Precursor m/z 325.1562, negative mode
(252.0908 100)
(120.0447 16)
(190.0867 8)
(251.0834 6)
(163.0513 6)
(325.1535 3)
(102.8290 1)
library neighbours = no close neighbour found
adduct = [M-H]-
candidate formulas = C19H22N2O3 (+1.3 ppm), C16H29ClF2S (-3.6 ppm), C12H27FN4OS2 (+7.5 ppm); 39 CHNOPSFCl formulas within 10 ppm
formula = C19H22N2O3
smiles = CC(C)(CO)C(NC(=O)c1ccc(C(N)=O)cc1)c1ccccc1
instrument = Bruker timsTOF Pro 2
collision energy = 40 eV
ccs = 185.0
